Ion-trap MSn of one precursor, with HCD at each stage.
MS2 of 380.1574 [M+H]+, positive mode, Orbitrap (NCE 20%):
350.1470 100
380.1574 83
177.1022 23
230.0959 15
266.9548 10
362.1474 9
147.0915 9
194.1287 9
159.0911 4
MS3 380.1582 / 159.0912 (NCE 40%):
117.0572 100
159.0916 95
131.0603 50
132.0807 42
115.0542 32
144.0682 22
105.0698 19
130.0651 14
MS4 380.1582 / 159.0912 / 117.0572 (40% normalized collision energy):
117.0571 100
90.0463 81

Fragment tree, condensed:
C19H21F3N3O2+, minus C9H10F3NO2 gives C10H11N2+, minus C2H4N gives C8H7N+
1. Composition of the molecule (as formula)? C19H20F3N3O2
2. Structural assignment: O=C(Cc1ccc(C(F)(F)F)cc1)N1CCc2[nH]cnc2C12CCOCC2
